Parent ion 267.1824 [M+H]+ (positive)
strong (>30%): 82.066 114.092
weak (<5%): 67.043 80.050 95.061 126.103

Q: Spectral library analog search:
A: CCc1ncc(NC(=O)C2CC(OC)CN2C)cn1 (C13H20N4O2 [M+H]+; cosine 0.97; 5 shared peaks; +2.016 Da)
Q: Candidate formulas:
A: C10H23FN4O3 (-1.1 ppm), C13H22N4O2 (+3.2 ppm), C12H27ClN2O2 (-3.7 ppm), C12H26O6 (+8.2 ppm); 7 CHNOPSFCl formulas within 10 ppm
Q: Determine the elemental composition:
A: C13H22N4O2
Q: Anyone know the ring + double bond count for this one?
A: 5
Q: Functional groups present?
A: amide, methoxy, tertiary amine, pyrrolidine, pyrazole
Q: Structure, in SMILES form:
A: c1(CC)nn(C)cc1NC(=O)C1CC(OC)CN1C
Q: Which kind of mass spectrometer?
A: Bruker timsTOF Pro 2
Q: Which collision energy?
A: 40 eV
Q: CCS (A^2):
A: 163.4
